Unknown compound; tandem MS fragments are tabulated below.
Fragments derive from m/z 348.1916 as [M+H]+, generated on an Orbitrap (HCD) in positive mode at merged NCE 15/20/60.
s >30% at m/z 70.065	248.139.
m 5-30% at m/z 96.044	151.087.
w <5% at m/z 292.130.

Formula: C18H25N3O4
Smiles: c1cncc(OC2CN(C(=O)C3CCCN3C(=O)OC(C)(C)C)C2)c1
